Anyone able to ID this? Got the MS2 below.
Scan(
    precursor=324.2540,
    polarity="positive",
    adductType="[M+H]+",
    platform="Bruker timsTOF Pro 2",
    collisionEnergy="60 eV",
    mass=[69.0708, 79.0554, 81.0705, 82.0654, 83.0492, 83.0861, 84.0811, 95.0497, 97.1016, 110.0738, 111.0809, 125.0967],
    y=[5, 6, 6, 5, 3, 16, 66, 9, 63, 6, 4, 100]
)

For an [M+H]+ ion, the uncharged species has mass 324.2540 - 1.0073 = 323.2467 Da.
Within 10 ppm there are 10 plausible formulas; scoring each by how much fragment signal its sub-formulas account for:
C19H33NO3 +2.1 ppm, 100%
C17H30FN5 -5.6 ppm, 59%
C12H30FN7O2 +6.9 ppm, 56%
C14H31F2N5O -9.1 ppm, 56%
The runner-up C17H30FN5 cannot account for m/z 110.0738, which C19H33NO3 explains as C7H10O+.
The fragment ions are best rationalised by C19H33NO3 (delta +2.1 ppm, RDBE 4).
The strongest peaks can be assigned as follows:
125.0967 C8H13O+, loss of C11H21NO2
110.0738 C7H10O+, loss of C12H24NO2
97.1016 C7H13+, loss of C12H21NO3
95.0497 C6H7O+, loss of C13H27NO2
84.0811 C5H10N+, loss of C14H24O3; tetrahydropyridinium (piperidine type)
83.0861 C6H11+, loss of C13H23NO3
79.0554 C6H7+, loss of C13H27NO3
All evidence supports C19H33NO3 with the connectivity CC1(C)C(C(=O)N2CCC(OCC3CCCCO3)CC2)C1(C)C.
